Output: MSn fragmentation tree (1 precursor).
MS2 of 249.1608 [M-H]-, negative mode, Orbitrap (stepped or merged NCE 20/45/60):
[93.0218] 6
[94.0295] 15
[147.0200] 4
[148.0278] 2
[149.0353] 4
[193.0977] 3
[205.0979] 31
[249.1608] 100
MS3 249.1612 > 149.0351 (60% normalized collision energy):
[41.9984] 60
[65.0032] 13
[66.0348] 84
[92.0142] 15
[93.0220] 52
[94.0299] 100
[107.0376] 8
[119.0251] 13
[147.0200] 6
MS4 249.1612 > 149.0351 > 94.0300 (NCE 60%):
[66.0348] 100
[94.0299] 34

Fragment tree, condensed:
C14H21N2O2- -(C7H16)-> C7H5N2O2- -(C2HNO)-> C5H4NO-
1. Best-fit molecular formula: C14H22N2O2
2. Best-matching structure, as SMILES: CC(C)CN(CC(C)C)C(=O)c1cncc(O)c1
